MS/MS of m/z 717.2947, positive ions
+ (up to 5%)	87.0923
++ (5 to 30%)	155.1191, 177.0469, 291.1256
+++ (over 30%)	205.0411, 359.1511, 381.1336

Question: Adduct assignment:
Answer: [2M+H]+
Question: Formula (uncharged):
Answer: C18H19FN4O3
Question: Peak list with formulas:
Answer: 359.1511 C18H20FN4O3+; 291.1256 C14H16FN4O2+; 205.0411 C10H6FN2O2+; 155.1191 C8H15N2O+
Question: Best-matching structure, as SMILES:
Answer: O=C(Cn1cnc2cccc(F)c2c1=O)N1CCN(C(=O)C2CC2)CC1
Question: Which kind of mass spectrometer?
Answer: Bruker timsTOF Pro 2
Question: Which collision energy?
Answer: stepped 20/40/60 eV
Question: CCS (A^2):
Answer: 244.5
